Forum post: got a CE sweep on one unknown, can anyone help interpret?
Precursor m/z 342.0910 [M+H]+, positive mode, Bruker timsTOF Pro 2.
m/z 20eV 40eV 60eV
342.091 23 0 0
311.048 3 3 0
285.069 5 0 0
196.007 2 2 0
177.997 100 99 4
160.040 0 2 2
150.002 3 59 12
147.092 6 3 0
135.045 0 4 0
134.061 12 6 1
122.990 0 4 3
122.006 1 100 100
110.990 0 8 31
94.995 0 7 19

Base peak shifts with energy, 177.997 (C8H4NO2S+) first, then 122.006 (C6H4NS+) at the top of the ramp.
What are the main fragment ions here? 177.997 C8H4NO2S+; 150.002 C7H4NOS+; 134.061 C8H8NO+; 122.006 C6H4NS+. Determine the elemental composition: C17H15N3O3S. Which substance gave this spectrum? N-[2-methyl-4-(methylcarbamoyl)phenyl]-5-(thiophen-2-yl)-1,3-oxazole-4-carboxamide. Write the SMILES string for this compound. CNC(=O)c1ccc(NC(=O)c2ncoc2-c2cccs2)c(C)c1.
